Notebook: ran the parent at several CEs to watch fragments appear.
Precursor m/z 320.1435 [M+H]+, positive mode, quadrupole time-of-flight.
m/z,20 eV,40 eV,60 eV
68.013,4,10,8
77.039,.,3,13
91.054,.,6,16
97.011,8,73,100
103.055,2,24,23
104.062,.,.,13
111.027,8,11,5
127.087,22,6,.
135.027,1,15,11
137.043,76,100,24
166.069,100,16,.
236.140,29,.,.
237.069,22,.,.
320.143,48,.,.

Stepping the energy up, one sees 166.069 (C9H12NS+) lose its lead to 97.011 (C5H5S+).
Fragments: 236.140 C12H18N3O2+; 166.069 C9H12NS+; 137.043 C8H9S+; 135.027 C8H7S+; 127.087 C6H11N2O+; 111.027 C6H7S+; 97.011 C5H5S+
Formula: C16H21N3O2S
Smiles: CC(C)c1cc(NC(=O)CN2CCCC2c2cccs2)on1
Name: N-[3-(propan-2-yl)-1,2-oxazol-5-yl]-2-[2-(thiophen-2-yl)pyrrolidin-1-yl]acetamide
